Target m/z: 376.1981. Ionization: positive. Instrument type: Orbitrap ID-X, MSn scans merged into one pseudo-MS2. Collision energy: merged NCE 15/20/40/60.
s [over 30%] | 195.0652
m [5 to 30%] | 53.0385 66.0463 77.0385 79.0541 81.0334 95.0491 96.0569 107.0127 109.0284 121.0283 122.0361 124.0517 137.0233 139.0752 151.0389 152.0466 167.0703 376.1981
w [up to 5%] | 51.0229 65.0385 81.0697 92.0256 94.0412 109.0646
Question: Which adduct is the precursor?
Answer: [M+H]+
Question: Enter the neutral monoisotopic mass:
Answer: 375.1907
Question: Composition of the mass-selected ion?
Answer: C18H26N5O4+
Question: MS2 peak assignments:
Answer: 195.0652 C10H11O4+; 167.0703 C9H11O3+; 152.0466 C8H8O3+; 139.0752 C8H11O2+; 124.0517 C7H8O2+; 122.0361 C7H6O2+; 77.0385 C6H5+; 53.0385 C4H5+
Question: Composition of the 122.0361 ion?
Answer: C7H6O2+
Question: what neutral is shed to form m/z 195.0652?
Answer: C8H15N5
Question: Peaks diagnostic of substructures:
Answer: 77.0385 = phenyl
Question: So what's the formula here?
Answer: C18H25N5O4
Question: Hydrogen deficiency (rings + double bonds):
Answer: 9
Question: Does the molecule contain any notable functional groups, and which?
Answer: amide, methoxy, benzene ring
Question: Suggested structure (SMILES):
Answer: COc1cc(C(=O)NCc2nnnn2C2CCCCC2)cc(OC)c1OC
